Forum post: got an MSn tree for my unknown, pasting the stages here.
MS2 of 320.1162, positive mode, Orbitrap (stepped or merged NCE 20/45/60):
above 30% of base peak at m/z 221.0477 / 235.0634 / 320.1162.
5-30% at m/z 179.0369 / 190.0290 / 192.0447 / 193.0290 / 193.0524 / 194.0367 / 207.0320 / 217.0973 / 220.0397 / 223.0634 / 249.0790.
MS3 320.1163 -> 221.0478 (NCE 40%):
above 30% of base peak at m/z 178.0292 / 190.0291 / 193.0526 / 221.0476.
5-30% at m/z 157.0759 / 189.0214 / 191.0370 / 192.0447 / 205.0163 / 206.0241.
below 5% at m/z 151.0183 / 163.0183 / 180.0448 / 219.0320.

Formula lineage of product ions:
C16H19ClN3O2+ -(C5H9NO)-> C11H10ClN2O+
- Which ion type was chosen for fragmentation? [M+H]+
- What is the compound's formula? C16H18ClN3O2
- Inferred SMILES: COc1ccc2ncc(Cl)c(N(C)CC(=O)NC3CC3)c2c1
